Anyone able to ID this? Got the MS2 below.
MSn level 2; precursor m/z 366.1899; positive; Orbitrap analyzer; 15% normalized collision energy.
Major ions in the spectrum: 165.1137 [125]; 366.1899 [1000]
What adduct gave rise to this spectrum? [M+H]+
Which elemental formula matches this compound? C18H22F3N5
Predicted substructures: tertiary amine; benzene ring; piperazine; pyrimidine; trifluoromethyl
Proper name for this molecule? N,N-dimethyl-2-(4-{[2-(trifluoromethyl)phenyl]methyl}piperazin-1-yl)pyrimidin-4-amine
Compound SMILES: CN(C)c1ccnc(N2CCN(Cc3ccccc3C(F)(F)F)CC2)n1
